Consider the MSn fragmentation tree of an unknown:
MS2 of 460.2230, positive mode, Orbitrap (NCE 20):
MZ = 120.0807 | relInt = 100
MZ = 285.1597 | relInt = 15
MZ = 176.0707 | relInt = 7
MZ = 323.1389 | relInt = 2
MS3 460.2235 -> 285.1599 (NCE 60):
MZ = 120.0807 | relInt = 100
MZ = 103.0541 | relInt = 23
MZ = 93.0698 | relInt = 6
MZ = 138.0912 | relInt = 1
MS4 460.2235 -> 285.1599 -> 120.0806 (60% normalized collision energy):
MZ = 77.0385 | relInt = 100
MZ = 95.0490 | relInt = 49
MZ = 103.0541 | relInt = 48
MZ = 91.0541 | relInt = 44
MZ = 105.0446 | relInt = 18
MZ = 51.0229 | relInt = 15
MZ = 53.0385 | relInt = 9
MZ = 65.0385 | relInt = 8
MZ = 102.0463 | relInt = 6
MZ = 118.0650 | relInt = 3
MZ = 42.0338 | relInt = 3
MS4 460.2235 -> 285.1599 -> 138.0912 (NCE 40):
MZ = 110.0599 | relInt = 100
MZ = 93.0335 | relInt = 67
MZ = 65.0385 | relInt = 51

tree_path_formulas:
C27H30N3O4+ -(C10H9NO2)-> C17H21N2O2+ -(C9H11NO2)-> C8H10N+
C27H30N3O4+ -(C10H9NO2)-> C17H21N2O2+ -(C9H9NO)-> C8H12NO+
Ion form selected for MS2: [M+H]+. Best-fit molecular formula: C27H29N3O4. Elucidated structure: CCOc1ccc(NC(=O)C(Cc2ccccc2)NC(=O)CNC(=O)c2ccc(C)cc2)cc1.
